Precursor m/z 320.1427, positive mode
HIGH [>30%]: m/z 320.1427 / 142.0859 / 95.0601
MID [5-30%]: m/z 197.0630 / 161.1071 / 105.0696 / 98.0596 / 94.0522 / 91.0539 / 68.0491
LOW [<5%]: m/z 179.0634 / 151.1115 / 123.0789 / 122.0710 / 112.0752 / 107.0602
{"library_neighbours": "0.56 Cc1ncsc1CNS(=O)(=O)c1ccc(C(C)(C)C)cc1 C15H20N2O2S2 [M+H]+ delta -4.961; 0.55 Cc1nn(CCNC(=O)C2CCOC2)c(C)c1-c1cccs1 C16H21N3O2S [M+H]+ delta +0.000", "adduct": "[M+H]+", "neutral_mass": "319.1354", "formula": "C16H21N3O2S", "fragments": "197.0630 C10H13O2S+, 95.0601 C5H7N2+, 94.0522 C5H6N2+", "smiles": "S(=O)(=O)(c1ccc(C(C)(C)C)cc1)N1CCc2nc[nH]c2C1", "instrument": "Orbitrap ID-X", "collision_energy": "merged NCE 20/45/60"}
